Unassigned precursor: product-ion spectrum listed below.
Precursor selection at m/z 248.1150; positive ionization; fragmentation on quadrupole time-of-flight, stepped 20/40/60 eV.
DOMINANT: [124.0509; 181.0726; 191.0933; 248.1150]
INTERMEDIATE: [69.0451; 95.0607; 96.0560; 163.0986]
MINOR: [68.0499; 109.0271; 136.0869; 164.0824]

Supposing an [M+H]+ ion, M works out to 248.1150 - 1.0073 = 247.1077 Da.
Formula: C11H13N5O2, +3.2 ppm, RDBE 8 (one of 10 candidates at 10 ppm).
Candidate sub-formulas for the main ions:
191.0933 C9H11N4O+, loss of C2H3NO
181.0726 C7H9N4O2+, loss of C4H5N
163.0986 C8H11N4+, loss of C3H3NO2
We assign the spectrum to 4-(1,3-dimethyl-2,6-dioxo-2,3,6,7-tetrahydro-1H-purin-7-yl)butanenitrile, formula C11H13N5O2, SMILES Cn1c(=O)c2c(ncn2CCCC#N)n(C)c1=O.
